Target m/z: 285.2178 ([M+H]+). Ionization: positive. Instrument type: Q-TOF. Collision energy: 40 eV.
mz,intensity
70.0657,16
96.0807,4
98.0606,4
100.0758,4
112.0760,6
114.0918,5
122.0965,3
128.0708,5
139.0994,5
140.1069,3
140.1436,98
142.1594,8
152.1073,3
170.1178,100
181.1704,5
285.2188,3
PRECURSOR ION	C15H29N2O3+
FORMULA	C15H28N2O3
RDBE	3
GROUPS	lactam; alcohol; tertiary amine; morpholine
SMILES	CC(C)(C)CN1CCCC(N2CCOCC2CO)C1=O
